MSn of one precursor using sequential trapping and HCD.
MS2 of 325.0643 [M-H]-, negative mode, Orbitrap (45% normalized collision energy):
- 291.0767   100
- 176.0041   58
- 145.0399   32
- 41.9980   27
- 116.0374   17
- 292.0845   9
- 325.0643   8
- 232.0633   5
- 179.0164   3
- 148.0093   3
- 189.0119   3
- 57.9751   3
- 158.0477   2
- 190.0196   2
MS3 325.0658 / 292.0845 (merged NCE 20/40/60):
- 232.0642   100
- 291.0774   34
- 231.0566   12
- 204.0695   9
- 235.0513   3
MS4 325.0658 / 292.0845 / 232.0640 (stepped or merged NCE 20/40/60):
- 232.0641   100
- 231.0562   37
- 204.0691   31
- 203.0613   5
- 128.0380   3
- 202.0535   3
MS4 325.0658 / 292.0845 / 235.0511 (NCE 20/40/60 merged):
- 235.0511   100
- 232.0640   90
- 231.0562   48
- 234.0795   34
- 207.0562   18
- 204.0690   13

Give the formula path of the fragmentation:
C17H13N2O3S-, minus HS gives C17H12N2O3-, minus C2H4O2 gives C15H8N2O-
- Write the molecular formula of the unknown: C17H14N2O3S
- Inferred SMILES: COC(=O)c1ccc(CSc2nc(=O)c3ccccc3[nH]2)cc1
